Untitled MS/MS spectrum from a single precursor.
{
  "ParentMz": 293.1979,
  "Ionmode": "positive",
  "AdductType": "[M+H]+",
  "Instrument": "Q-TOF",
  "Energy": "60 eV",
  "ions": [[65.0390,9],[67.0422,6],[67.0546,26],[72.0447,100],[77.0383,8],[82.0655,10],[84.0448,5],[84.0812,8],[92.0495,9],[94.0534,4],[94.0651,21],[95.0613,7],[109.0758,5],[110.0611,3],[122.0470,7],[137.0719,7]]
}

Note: [M+H]+ assumed; M = 293.1979 - 1.0073 = 292.1906 Da.
The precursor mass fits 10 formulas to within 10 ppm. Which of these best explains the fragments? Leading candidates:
C12H25FN4O3 -1.5 ppm, 75%
C15H24N4O2 +2.4 ppm, 100%
C13H29N2O3P -3.3 ppm, 72%
C8H21FN10O +7.7 ppm, 90%
C12H28N4O2S -9.2 ppm, 66%
Best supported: C15H24N4O2, mass error +2.4 ppm, RDBE 6.
Fragment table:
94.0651 C6H8N+, loss of C9H17N3O2
92.0495 C6H6N+, loss of C9H19N3O2
84.0812 C5H10N+, loss of C10H15N3O2; tetrahydropyridinium (piperidine type)
82.0655 C5H8N+, loss of C10H17N3O2
72.0447 C3H6NO+, loss of C12H19N3O
67.0546 C5H7+, loss of C10H18N4O2
65.0390 C5H5+, loss of C10H20N4O2
Suggested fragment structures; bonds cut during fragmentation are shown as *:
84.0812 *C1CCN(*)CC1
82.0655 *C1CCN(*)CC1
72.0447 *C(=O)N(C)C
67.0546 *C1CC1(C)C
Conclusion: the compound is C1CN(C(=O)N(C)C)CCC1c1nc(C2CC2(C)C)no1, formula C15H24N4O2.
